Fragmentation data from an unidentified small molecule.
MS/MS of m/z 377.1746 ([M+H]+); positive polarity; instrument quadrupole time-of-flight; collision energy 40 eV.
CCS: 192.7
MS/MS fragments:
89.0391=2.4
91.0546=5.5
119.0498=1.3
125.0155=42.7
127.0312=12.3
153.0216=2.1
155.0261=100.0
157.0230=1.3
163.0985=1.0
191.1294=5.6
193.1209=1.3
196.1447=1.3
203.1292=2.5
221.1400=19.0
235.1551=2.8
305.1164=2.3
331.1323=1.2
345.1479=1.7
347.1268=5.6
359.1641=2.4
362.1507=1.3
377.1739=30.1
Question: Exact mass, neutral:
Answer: 376.1666
Question: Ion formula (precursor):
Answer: C19H26ClN4O2+
Question: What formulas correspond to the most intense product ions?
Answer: 347.1268 C17H20ClN4O2+; 221.1400 C11H17N4O+; 191.1294 C10H15N4+; 155.0261 C8H8ClO+; 127.0312 C7H8Cl+; 125.0155 C7H6Cl+; 91.0546 C7H7+
Question: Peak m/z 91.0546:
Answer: C7H7+
Question: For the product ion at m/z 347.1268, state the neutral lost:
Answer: C2H6
Question: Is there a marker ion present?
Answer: 125.0155 = chlorobenzyl, 91.0546 = benzyl/tropylium
Question: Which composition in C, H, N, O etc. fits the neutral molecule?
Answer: C19H25ClN4O2
Question: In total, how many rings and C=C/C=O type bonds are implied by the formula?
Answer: 9
Question: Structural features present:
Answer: alcohol; methoxy; aniline nitrogen; benzene ring; piperidine; pyrimidine; aryl chloride
Question: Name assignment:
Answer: [1-(6-{[(5-chloro-2-methoxyphenyl)methyl](methyl)amino}pyrimidin-4-yl)piperidin-3-yl]methanol
Question: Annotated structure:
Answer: c1nc(N(C)Cc2cc(Cl)ccc2OC)cc(N2CCCC(CO)C2)n1
